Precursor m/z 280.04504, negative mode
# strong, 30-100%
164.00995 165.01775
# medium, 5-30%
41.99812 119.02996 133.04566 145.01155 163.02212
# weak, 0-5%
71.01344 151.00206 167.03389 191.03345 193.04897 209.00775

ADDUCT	[M-H]-
FORMULA	C13H12FNO3S
GROUPS	carboxylic acid, amide, benzene ring, thiophene, aryl fluoride
SMILES	Cc1c(C(=O)NC(C)C(=O)O)sc2ccc(F)cc12
INSTRUMENT	Orbitrap ID-X
COLLISION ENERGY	NCE 60
